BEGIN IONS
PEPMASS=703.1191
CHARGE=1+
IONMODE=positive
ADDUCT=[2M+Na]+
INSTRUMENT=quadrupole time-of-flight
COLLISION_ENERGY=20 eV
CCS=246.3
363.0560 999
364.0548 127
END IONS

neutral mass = 340.0648
formula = C15H17ClN2O3S
